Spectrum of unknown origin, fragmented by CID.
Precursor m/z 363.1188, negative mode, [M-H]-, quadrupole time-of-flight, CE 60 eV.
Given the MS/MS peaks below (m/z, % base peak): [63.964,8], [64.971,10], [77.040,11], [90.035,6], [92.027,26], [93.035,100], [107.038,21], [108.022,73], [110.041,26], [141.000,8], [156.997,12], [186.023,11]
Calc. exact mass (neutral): 364.1257. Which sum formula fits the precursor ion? C18H20FN2O3S-. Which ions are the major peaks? 186.023 C7H8NO3S-; 156.997 C6H5O3S-; 110.041 C6H5FN-; 93.035 C6H5O-; 77.040 C6H5-. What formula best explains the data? C18H21FN2O3S. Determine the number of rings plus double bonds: 9. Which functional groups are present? methoxy, aniline nitrogen, sulfonamide, benzene ring, pyrrolidine, aryl fluoride. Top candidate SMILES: COc1ccccc1S(=O)(=O)NCC1CCN(c2ccc(F)cc2)C1.
